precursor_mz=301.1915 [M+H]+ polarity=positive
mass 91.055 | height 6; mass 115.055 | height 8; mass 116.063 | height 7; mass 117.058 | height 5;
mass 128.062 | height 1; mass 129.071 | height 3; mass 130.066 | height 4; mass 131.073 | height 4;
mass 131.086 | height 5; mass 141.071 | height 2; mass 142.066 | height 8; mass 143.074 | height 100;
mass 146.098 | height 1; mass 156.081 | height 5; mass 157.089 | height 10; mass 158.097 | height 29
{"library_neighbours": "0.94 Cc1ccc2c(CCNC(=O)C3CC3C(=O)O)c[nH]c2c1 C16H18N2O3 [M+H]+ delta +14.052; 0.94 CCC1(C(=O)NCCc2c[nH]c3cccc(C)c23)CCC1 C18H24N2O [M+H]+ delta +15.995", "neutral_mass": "300.1838", "formula": "C18H24N2O2", "fragments": "158.097 C11H12N+, 157.089 C11H11N+, 143.074 C10H9N+, 142.066 C10H8N+, 115.055 C9H7+", "diagnostic_ions": "130.066 = indolylmethyl (quinolinium)", "smiles": "COC1(CC(=O)NCCc2c[nH]c3c(C)cccc23)CCC1", "name": "2-(1-methoxycyclobutyl)-N-[2-(7-methyl-1H-indol-3-yl)ethyl]acetamide", "instrument": "Bruker timsTOF Pro 2", "collision_energy": "60 eV", "ccs": "170.8"}
